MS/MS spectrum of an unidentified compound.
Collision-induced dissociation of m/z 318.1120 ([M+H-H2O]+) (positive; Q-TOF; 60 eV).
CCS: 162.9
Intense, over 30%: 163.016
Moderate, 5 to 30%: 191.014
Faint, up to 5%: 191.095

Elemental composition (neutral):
C15H17F4NO3
Predicted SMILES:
c1(C(=O)N2CCC(O)(COC)CC2)cc(C(F)(F)F)ccc1F
Which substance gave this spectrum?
1-[2-fluoro-5-(trifluoromethyl)benzoyl]-4-(methoxymethyl)piperidin-4-ol
